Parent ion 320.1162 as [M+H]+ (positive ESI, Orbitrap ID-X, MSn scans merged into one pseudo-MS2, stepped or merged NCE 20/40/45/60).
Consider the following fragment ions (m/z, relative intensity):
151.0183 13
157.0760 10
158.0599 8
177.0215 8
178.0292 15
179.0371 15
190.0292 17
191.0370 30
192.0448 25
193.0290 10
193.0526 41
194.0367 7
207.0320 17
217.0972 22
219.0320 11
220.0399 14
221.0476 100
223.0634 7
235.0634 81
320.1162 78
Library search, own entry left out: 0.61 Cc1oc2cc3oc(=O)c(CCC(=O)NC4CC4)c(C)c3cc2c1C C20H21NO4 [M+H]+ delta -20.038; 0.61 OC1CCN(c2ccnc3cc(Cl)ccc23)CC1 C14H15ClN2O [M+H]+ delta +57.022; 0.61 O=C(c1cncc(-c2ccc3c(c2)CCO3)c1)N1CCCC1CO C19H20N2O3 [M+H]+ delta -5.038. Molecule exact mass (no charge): 319.1088. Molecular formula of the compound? C16H18ClN3O2. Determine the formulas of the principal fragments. 235.0634 C12H12ClN2O+; 221.0476 C11H10ClN2O+; 193.0526 C10H10ClN2+. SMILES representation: COc1ccc2ncc(Cl)c(N(C)CC(=O)NC3CC3)c2c1.
